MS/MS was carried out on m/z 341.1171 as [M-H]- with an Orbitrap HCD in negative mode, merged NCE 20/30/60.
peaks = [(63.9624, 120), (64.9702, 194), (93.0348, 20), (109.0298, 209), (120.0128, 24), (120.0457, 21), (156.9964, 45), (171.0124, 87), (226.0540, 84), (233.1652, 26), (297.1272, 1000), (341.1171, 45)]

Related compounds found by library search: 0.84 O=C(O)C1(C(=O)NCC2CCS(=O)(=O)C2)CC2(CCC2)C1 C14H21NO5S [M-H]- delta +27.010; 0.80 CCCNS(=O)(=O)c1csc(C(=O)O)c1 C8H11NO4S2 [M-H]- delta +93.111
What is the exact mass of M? 342.1249
Molecular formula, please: C15H22N2O5S
Fragment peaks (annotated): 297.1272 C14H21N2O3S-; 226.0540 C10H12NO3S-; 171.0124 C7H7O3S-; 156.9964 C6H5O3S-; 109.0298 C6H5O2-; 64.9702 HO2S-; 63.9624 O2S-
Give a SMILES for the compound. COc1ccc(C(=O)O)c(S(=O)(=O)NCC2CC(N(C)C)C2)c1
